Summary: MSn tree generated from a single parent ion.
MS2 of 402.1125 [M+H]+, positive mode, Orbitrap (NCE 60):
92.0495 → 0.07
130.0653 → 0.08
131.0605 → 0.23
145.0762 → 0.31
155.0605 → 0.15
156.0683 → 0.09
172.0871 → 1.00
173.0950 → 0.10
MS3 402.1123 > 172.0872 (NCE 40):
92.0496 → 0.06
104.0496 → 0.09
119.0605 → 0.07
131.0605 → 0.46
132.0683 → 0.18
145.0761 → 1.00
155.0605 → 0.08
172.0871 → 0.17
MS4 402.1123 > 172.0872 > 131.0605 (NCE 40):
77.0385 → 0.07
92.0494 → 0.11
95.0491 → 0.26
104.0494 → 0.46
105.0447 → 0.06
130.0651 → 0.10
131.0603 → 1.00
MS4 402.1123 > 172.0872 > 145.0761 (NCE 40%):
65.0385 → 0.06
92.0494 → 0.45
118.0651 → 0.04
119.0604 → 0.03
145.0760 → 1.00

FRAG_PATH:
C19H20N3O5S+ -(C9H10O5S)-> C10H10N3+ -(C2H3N)-> C8H7N2+
C19H20N3O5S+ -(C9H10O5S)-> C10H10N3+ -(CHN)-> C9H9N2+
State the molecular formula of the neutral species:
C19H19N3O5S
Write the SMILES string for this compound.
COC(=O)c1ccc(S(=O)(=O)Nc2cc(C)nn2-c2ccccc2)cc1OC
